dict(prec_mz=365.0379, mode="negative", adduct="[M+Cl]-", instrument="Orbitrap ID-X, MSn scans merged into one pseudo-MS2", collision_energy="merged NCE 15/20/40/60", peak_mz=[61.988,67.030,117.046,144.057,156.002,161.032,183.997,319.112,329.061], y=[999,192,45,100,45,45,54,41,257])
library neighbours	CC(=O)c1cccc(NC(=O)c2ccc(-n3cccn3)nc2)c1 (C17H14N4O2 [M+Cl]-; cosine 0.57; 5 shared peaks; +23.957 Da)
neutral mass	330.0684
candidate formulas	C16H12ClFN4O (+0.4 ppm), C18H16Cl2N2 (-1.7 ppm), C12H14N2O9 (-4.3 ppm); 45 CHNOPSFCl formulas within 5 ppm
formula	C16H12ClFN4O
smiles	O=C(NCc1ccc(F)c(Cl)c1)c1ccc(-n2cccn2)nc1
